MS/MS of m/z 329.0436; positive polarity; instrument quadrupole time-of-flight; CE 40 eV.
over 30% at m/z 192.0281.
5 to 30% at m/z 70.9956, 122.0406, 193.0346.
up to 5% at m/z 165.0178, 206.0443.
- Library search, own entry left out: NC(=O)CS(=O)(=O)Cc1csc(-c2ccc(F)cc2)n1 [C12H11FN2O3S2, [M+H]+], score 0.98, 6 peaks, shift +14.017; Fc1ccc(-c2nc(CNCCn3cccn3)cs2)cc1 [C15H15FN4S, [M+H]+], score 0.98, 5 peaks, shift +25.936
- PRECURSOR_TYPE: [M+H]+
- Uncharged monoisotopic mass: 328.0352
- What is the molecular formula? C13H13FN2O3S2
- Formula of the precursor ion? C13H14FN2O3S2+
- Putative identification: 2-{[2-(2-fluorophenyl)-1,3-thiazol-4-yl]methanesulfonyl}-N-methylacetamide
- Identify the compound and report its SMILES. CNC(=O)CS(=O)(=O)Cc1csc(-c2ccccc2F)n1
